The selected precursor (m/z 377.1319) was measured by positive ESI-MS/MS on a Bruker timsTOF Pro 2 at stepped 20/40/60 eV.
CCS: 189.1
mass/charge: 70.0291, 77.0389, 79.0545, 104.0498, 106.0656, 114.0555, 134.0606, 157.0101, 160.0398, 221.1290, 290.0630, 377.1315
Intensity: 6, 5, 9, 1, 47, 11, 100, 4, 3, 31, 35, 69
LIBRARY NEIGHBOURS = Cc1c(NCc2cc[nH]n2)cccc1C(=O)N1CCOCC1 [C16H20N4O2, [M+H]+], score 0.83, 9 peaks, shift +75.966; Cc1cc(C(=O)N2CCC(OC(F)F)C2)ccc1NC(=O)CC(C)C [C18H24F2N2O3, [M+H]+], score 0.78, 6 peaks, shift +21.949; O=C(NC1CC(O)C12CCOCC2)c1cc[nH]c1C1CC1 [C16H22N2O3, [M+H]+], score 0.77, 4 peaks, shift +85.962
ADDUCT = [M+H]+
NEUTRAL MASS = 376.1235
FORMULA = C19H18F2N2O4
FRAGMENTS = 290.0630 C15H10F2NO3+; 134.0606 C8H8NO+; 114.0555 C5H8NO2+; 106.0656 C7H8N+; 70.0291 C3H4NO+
SMILES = Cc1c(NC(=O)c2c(O)cc(F)cc2F)cccc1C(=O)N1CCOCC1
